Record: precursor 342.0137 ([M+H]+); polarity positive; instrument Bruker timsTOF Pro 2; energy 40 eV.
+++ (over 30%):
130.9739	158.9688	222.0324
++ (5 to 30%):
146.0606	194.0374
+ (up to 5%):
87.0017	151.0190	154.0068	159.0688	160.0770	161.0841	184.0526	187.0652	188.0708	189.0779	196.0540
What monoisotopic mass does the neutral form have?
341.0059
What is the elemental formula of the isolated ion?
C13H13ClN3O2S2+
Annotated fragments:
222.0324 C11H9ClNO2+, 194.0374 C10H9ClNO+, 189.0779 C11H11NO2+, 161.0841 C10H11NO+, 158.9688 C4H3N2OS2+, 146.0606 C9H8NO+, 130.9739 C3H3N2S2+, 87.0017 C2H3N2S+
Predicted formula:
C13H12ClN3O2S2
What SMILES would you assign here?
CC1CN(C(=O)CSc2nncs2)c2cccc(Cl)c2O1
